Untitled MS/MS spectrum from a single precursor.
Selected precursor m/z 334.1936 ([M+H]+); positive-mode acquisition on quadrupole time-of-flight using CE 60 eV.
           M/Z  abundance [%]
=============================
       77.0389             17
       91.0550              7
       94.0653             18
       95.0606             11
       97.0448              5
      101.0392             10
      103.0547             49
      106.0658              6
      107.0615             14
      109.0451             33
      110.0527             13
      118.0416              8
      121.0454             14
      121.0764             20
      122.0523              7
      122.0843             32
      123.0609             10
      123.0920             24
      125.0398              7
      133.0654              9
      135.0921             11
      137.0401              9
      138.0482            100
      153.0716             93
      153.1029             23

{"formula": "C18H24FN3O2", "smiles": "COc1ccc(CCNCC2CCOC2c2ccnn2C)cc1F"}
